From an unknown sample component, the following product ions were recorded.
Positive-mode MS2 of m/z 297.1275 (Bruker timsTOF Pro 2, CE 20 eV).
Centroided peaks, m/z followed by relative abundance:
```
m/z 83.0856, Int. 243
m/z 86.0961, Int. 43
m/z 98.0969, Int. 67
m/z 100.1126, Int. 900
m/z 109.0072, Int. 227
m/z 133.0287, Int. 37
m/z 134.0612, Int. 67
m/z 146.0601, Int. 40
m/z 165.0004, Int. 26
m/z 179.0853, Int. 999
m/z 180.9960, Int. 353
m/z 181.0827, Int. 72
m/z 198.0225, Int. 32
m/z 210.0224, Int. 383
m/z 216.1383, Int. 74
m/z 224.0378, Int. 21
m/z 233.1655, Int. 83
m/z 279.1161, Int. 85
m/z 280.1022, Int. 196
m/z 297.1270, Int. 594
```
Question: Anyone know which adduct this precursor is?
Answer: [M+H]+
Question: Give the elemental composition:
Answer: C14H20N2O3S
Question: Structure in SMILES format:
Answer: CCCCC(CN)NS(=O)(=O)c1cc2ccccc2o1
